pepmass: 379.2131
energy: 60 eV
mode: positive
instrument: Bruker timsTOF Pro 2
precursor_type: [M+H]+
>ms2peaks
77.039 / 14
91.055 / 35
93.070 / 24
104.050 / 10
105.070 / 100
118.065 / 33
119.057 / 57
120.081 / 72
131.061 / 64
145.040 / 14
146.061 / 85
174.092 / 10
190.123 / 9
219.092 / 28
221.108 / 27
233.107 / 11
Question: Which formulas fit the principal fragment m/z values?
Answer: 146.061 C9H8NO+; 131.061 C8H7N2+; 120.081 C8H10N+; 118.065 C8H8N+; 105.070 C8H9+; 93.070 C7H9+; 91.055 C7H7+; 77.039 C6H5+
Question: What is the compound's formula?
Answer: C22H26N4O2
Question: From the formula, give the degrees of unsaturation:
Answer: 12
Question: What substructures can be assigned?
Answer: amide; tertiary amine; benzene ring; morpholine; imidazole
Question: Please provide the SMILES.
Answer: O=C(CCn1cnc2ccccc21)NCc1ccccc1CN1CCOCC1
